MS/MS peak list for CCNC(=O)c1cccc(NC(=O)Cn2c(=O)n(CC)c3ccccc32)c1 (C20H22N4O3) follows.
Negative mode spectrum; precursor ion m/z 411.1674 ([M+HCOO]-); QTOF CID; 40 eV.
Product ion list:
118.0282 [372];
161.0729 [887] [C9H9N2O-];
163.0844 [204];
163.0889 [57] [C9H11N2O-];
173.0724 [57] [C10H9N2O-];
175.0876 [52] [C10H11N2O-];
189.0668 [999] [C10H9N2O2-];
201.0692 [80];
365.1550 [274];
365.1647 [492] [C20H21N4O3-]
